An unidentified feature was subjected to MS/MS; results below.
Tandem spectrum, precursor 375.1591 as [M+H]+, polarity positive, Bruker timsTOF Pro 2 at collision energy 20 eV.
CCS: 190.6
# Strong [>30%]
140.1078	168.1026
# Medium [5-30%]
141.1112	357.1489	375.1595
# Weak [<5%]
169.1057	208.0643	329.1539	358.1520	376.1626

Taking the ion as [M+H]+, the neutral mass is 375.1591 - 1.0073 = 374.1518 Da.
Formula: C19H23ClN4O2, +2.3 ppm, RDBE 10 (one of 102 candidates at 10 ppm).
Interpreting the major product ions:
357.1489 C19H22ClN4O+, loss of water (H2O)
168.1026 C9H14NO2+, loss of C10H10ClN3
140.1078 C8H14NO+, loss of C11H10ClN3O
Here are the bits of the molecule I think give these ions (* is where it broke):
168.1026 *C(=O)C(C(C)C)N1CCCC1=O
140.1078 *C(C(C)C)N1CCCC1=O
Verdict: Cc1cc(NC(=O)C(C(C)C)N2CCCC2=O)nn1-c1ccccc1Cl (formula C19H23ClN4O2).
